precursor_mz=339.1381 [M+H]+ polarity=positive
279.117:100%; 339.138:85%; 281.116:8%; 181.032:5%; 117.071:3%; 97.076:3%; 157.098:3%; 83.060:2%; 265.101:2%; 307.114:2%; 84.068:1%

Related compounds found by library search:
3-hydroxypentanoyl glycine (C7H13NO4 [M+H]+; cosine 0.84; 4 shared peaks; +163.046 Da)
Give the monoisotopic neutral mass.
338.1300
Provide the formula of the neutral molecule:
C16H22N2O4S
Fragment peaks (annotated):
279.117 C14H19N2O2S+, 181.032 C9H9O2S+, 117.071 C9H9+
Molecule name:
1-[4-(2,3-dihydro-1H-indene-5-sulfonyl)piperazin-1-yl]-2-methoxyethan-1-one
Compound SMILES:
COCC(=O)N1CCN(S(=O)(=O)c2ccc3c(c2)CCC3)CC1
Instrument:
Bruker timsTOF Pro 2
Collision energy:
20 eV
CCS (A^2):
179.1
